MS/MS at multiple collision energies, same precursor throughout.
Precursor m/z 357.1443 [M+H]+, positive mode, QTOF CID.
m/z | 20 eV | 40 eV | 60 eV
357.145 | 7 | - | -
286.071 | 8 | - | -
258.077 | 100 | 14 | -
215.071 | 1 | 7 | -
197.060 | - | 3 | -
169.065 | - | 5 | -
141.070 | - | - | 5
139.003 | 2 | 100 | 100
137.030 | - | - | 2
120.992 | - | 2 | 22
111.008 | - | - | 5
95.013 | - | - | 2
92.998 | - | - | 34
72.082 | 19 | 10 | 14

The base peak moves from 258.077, C14H12NO4+, at the lowest energy to 139.003, C6H3O4+, at the highest.
Q: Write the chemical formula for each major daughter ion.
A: 258.077 C14H12NO4+; 139.003 C6H3O4+; 120.992 C6HO3+; 92.998 C5HO2+; 72.082 C4H10N+
Q: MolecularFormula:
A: C19H20N2O5
Q: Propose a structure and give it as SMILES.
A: O=C(O)c1coc(C(=O)NC(Cc2ccccc2)C(=O)N2CCCC2)c1
